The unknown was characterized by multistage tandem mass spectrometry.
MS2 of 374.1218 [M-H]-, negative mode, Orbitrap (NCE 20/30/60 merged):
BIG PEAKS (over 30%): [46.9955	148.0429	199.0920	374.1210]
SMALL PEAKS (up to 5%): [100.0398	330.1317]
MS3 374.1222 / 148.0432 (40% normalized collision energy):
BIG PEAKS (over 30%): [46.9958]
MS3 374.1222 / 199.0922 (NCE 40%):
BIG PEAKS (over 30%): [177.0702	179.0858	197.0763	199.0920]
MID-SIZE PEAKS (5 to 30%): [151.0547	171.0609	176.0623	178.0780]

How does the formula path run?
C20H21FNO3S-, minus C15H11FO gives C5H10NO2S-
C20H21FNO3S-, minus C6H9NO3S gives C14H12F-
Q: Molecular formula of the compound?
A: C20H22FNO3S
Q: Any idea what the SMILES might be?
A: CSCCC(NC(=O)C(C)c1ccc(-c2ccccc2)c(F)c1)C(=O)O
Q: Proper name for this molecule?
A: Flurbiprofen L-methionine
